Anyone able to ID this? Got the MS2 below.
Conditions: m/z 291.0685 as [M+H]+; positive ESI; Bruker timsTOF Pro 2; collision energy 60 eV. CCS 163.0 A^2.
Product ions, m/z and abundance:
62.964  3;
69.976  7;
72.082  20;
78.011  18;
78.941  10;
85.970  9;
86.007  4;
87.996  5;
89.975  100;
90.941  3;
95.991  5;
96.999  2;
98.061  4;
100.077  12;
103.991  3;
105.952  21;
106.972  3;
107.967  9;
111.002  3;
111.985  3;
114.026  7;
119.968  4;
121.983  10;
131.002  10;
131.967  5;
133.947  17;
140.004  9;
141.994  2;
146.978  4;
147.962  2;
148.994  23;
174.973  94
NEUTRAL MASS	290.0604
PRECURSOR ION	C10H16ClN4O2S+
FRAGMENTS	174.973 C5H4ClN2OS+; 148.994 C4H6ClN2S+; 146.978 C4H4ClN2S+; 131.967 C4H3ClNS+; 114.026 C4H6N2S+; 100.077 C5H10NO+; 95.991 C4H2NS+; 72.082 C4H10N+
FORMULA	C10H15ClN4O2S
RDBE	5
GROUPS	amide, urea, aryl chloride
SMILES	Cc1nsc(NC(=O)NCC(C)(C)C(N)=O)c1Cl
NAME	3-{[(4-chloro-3-methyl-1,2-thiazol-5-yl)carbamoyl]amino}-2,2-dimethylpropanamide
